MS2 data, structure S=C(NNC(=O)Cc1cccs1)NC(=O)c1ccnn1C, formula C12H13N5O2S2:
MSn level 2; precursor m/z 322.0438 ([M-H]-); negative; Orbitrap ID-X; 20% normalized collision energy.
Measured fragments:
m/z (Th) | intensity | ion
57.9749 | 53 | CNS-
72.9858 | 5 | CHN2S-
139.0612 | 9 | 
149.0455 | 73 | 
164.0562 | 21 | 
165.0112 | 17 | 
181.0173 | 6 | 
196.9830 | 74 | 
198.0437 | 13 | 
263.0587 | 9 | 
288.0537 | 100 | 
322.0415 | 2 | C12H12N5O2S2-
